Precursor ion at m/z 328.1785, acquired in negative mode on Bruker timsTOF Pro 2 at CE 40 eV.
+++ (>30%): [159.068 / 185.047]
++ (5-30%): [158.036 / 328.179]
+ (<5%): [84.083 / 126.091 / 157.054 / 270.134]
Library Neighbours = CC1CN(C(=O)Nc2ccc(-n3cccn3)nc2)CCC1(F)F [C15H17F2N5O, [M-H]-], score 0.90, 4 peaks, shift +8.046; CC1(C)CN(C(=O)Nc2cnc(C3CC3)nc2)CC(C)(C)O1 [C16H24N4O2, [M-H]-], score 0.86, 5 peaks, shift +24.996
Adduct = [M-H]-
Formula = C17H23N5O2
Fragments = 185.047 C9H5N4O-, 159.068 C8H7N4-
Smiles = CC1(C)CN(C(=O)Nc2ccc(-n3cccn3)nc2)CC(C)(C)O1
